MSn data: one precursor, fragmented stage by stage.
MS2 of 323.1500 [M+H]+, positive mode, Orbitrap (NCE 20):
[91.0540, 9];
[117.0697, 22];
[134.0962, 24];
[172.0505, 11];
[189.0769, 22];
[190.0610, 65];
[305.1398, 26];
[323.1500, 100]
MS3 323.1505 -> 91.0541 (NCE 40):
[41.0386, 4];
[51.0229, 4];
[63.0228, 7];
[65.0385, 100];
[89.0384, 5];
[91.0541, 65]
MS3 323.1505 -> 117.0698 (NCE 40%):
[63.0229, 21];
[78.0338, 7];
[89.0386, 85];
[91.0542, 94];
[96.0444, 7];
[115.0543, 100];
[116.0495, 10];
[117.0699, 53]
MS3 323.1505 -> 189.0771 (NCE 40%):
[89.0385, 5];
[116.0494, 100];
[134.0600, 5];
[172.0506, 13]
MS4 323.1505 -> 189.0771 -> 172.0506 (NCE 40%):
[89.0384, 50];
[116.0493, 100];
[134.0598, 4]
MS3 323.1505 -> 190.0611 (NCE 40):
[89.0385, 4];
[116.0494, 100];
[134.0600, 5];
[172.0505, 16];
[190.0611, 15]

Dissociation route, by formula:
C18H19N4O2+ -(C11H12N4O2)-> C7H7+
C18H19N4O2+ -(C9H10N4O2)-> C9H9+
C18H19N4O2+ -(C9H10O)-> C9H9N4O+ -(H3N)-> C9H6N3O+
formula	C18H18N4O2
smiles	O=C(NC(CO)Cc1ccccc1)c1cc(-c2ccccn2)n[nH]1
